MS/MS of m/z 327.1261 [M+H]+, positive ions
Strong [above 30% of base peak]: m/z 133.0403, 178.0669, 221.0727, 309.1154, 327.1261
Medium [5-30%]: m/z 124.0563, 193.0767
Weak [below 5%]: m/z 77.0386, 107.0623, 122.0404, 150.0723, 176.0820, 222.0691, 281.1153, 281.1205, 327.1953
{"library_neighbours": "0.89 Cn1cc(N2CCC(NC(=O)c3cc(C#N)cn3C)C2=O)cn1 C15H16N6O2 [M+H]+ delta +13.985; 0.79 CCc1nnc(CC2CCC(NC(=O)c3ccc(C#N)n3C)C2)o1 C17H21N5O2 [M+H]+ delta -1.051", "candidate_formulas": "C16H22O5S (+0.1 ppm), C10H20F5N2O2P (+1.7 ppm), C17H15FN4O2 (+2.8 ppm); 54 CHNOPSFCl formulas within 10 ppm", "formula": "C17H15FN4O2", "smiles": "Cn1cc(C#N)cc1C(=O)NC1CCN(c2ccccc2F)C1=O", "instrument": "Bruker timsTOF Pro 2", "collision_energy": "20 eV", "ccs": "257.3"}
